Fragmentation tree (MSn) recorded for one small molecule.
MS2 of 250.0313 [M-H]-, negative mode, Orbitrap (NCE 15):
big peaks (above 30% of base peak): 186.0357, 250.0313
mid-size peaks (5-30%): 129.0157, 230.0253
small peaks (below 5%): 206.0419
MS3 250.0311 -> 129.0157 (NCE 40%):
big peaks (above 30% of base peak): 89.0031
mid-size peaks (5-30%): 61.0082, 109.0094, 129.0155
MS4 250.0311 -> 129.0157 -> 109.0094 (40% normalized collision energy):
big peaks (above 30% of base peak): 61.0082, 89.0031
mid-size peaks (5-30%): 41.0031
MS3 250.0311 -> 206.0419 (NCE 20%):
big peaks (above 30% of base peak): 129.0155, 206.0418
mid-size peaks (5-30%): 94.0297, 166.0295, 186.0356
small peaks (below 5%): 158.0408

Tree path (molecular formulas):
C12H6F2NO3- -(C6H3NO2)-> C6H3F2O- -(FH)-> C6H2FO-
C12H6F2NO3- -(CO2)-> C11H6F2NO-
- From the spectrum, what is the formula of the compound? C12H7F2NO3
- Structural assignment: c1(Oc2ccc(F)cc2F)cc(C(=O)O)ccn1
